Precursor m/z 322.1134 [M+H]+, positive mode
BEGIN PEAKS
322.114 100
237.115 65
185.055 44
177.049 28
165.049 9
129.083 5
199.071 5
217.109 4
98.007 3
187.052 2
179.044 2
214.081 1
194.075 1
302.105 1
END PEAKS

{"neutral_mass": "321.1060", "candidate_formulas": "C14H16FN5OS (+0.5 ppm), C11H23ClF2NO3P (-3.4 ppm), C12H21FN3O2PS (-4.6 ppm), C19H16ClN3 (+8.9 ppm); 51 CHNOPSFCl formulas within 10 ppm", "formula": "C14H16FN5OS", "fragments": "237.115 C11H14FN4O+, 217.109 C11H13N4O+, 199.071 C9H12FN2S+, 185.055 C8H10FN2S+, 129.083 C6H10FN2+", "smiles": "O=C(NCC1CC(F)CN1Cc1nccs1)c1ccnnc1", "instrument": "Bruker timsTOF Pro 2", "collision_energy": "20 eV", "ccs": "171.1"}
